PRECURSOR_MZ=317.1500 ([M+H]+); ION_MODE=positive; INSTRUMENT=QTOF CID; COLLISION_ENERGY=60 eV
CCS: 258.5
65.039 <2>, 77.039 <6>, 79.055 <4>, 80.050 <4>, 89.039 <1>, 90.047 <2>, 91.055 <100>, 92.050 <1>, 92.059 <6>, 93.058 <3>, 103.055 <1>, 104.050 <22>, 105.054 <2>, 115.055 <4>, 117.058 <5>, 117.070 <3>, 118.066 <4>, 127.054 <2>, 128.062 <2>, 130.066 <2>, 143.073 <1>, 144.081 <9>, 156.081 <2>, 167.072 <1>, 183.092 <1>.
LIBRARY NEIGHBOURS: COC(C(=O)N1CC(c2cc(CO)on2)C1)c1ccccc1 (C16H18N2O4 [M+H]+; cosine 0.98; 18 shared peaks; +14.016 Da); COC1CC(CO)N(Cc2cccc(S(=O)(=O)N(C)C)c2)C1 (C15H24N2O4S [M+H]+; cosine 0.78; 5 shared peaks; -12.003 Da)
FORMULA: C17H20N2O4
PRECURSOR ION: C17H21N2O4+
FRAGMENTS: 144.081 C10H10N+; 117.058 C8H7N+; 104.050 C7H6N+; 91.055 C7H7+; 77.039 C6H5+
DIAGNOSTIC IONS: 91.055 = benzyl/tropylium; 77.039 = phenyl
SMILES: CCOC(C(=O)N1CC(c2cc(CO)on2)C1)c1ccccc1
